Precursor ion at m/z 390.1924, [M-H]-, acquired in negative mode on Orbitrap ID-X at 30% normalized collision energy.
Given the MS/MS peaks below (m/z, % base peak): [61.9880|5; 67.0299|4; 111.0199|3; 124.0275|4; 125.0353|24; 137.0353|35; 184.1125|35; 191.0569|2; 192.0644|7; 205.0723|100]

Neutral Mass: 391.2008
Precursor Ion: C22H24N5O2-
Fragments: 205.0723 C9H9N4O2-; 184.1125 C13H14N-; 137.0353 C6H5N2O2-
Formula: C22H25N5O2
Rdbe: 13
Class: Organoheterocyclic compounds > Indoles and derivatives > Pyrroloindoles
Groups: lactam, aniline nitrogen, benzene ring, piperazine, pyrrolidine, imidazole
Smiles: C=CC(C)(C)C12CC3C(=O)NC(Cc4cnc[nH]4)C(=O)N3C1Nc1ccccc12
Name: 3,12-Dihydroroquefortine
Main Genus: Penicillium
